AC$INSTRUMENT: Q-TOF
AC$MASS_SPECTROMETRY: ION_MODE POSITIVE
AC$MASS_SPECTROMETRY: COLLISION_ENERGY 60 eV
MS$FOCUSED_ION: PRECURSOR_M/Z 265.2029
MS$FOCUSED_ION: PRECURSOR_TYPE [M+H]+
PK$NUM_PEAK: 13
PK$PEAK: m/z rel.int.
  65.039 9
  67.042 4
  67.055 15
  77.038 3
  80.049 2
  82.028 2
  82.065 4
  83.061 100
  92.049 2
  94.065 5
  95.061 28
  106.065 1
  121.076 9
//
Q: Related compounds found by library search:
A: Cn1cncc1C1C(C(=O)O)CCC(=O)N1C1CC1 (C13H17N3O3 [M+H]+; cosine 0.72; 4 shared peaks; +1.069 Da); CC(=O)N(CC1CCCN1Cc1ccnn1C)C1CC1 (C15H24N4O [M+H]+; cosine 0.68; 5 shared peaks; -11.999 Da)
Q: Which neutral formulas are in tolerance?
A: C11H25FN4O2 (-2.0 ppm), C14H24N4O (+2.3 ppm), C13H29ClN2O (-4.6 ppm), C7H21FN10 (+8.2 ppm); 6 CHNOPSFCl formulas within 10 ppm
Q: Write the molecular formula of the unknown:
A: C14H24N4O
Q: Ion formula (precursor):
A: C14H25N4O+
Q: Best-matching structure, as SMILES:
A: Cc1cnn(C2CCN(C(=O)N(C)C(C)C)CC2)c1
Q: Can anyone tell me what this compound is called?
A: N-methyl-4-(4-methyl-1H-pyrazol-1-yl)-N-(propan-2-yl)piperidine-1-carboxamide
